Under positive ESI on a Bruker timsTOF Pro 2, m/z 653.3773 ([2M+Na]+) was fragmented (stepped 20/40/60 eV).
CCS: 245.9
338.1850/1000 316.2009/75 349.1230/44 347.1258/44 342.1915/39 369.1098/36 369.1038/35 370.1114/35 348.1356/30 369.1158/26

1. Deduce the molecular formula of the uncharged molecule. C18H25N3O2
